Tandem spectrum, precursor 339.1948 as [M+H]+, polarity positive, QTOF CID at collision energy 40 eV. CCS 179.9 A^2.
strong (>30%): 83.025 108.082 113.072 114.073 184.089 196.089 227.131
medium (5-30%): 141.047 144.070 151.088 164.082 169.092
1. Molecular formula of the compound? C15H23FN6O2
2. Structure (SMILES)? CCCc1nc(CN(C)CC2CC(F)CN2c2nnc(C)o2)no1
